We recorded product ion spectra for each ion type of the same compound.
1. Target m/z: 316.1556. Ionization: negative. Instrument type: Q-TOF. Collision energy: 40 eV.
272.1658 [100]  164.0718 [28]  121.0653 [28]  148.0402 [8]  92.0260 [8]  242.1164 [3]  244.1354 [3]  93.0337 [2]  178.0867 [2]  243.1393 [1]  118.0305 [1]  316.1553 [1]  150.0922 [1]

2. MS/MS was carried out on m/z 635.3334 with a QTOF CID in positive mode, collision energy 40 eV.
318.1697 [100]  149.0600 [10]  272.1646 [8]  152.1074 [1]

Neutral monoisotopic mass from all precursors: 317.1629 from 316.1556 as [M-H]-; 317.1631 from 635.3334 as [2M+H]+.
Q: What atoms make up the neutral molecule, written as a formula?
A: C18H23NO4
Q: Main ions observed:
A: from the [M-H]- precursor, 272.1658 C17H22NO2-, 164.0718 C9H10NO2-, 148.0402 C8H6NO2-, 121.0653 C8H9O-, 92.0260 C6H4O-
Q: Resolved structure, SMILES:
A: CCOc1cccc(C(=O)N2CC3CCCCC3(C(=O)O)C2)c1
